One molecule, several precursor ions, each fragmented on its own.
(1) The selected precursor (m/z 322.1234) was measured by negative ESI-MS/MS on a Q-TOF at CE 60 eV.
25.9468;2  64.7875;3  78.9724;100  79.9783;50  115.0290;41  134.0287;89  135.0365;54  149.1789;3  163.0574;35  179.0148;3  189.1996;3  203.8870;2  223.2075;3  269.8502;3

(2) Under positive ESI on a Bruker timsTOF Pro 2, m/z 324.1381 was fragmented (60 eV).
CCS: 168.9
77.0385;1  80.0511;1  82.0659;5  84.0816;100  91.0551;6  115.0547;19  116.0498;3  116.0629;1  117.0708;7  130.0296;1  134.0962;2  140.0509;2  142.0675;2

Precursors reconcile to 323.1307 from 322.1234 as [M-H]-, 323.1308 from 324.1381 as [M+H]+.
1. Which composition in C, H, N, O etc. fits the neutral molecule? C15H21N3O3S
2. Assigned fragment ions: from the [M+H]+ precursor, 117.0708 C9H9+, 115.0547 C9H7+, 84.0816 C5H10N+, 82.0659 C5H8N+
3. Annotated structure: C=C(CNC(=O)N1CCCC(S(N)(=O)=O)C1)c1ccccc1
